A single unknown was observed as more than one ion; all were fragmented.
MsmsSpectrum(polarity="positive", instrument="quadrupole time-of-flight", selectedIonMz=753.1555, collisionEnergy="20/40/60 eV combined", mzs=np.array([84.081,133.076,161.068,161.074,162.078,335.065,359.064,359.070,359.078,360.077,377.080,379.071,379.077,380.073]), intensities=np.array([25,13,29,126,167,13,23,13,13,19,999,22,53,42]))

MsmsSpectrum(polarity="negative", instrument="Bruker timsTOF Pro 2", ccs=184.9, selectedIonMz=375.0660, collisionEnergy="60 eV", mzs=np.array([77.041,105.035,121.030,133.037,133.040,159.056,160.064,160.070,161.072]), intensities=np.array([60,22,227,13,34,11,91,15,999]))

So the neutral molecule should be 376.0741 from 753.1555 as [2M+H]+; 376.0733 from 375.0660 as [M-H]-.
- What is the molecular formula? C17H16N2O6S
- Peak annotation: from the [2M+H]+ precursor, 377.080 C17H17N2O6S+; 162.078 C9H10N2O+
- Structure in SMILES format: COc1ccc(C(=O)O)cc1S(=O)(=O)Nc1ccc2c(c1)CCC(=O)N2
